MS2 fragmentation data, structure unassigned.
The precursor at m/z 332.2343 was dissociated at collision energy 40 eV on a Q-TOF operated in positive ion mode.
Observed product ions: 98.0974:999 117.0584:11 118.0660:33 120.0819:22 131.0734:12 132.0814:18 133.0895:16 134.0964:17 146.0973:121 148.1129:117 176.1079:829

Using [M+H]+, the arithmetic 332.2343 - 1.0073 gives 331.2270 Da for M.
Q: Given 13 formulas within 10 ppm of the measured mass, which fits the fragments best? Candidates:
C12H29N9S +1.1 ppm, 52%
C19H29N3O2 +3.2 ppm, 98%
C14H27F2N7 -7.8 ppm, 52%
C12H26FN9O +7.8 ppm, 52%
C24H29N -9.0 ppm, 60%
Checked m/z 176.1079 again - fits C11H14NO+ under C19H29N3O2, nothing fits under C24H29N.
In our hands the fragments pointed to C19H29N3O2: +3.2 ppm, RDBE 7.
Given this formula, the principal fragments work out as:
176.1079 C11H14NO+, loss of C8H16N2O
148.1129 C10H14N+, loss of C9H16N2O2
146.0973 C10H12N+, loss of C9H18N2O2
118.0660 C8H8N+, loss of C11H22N2O2
98.0974 C6H12N+, loss of C13H18N2O2
Substructures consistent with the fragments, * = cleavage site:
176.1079 *Cc1ccccc1N1CCOCC1
118.0660 *c1ccccc1CN(*)C
98.0974 *C1(C)CCCCN1
Taken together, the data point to N,2-dimethyl-N-{[2-(morpholin-4-yl)phenyl]methyl}piperidine-2-carboxamide (C19H29N3O2; CN(Cc1ccccc1N1CCOCC1)C(=O)C1(C)CCCCN1).
